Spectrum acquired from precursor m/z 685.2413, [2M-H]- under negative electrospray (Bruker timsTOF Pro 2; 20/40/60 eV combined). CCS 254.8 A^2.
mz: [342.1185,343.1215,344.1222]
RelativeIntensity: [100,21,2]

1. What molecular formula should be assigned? C17H15F2N5O
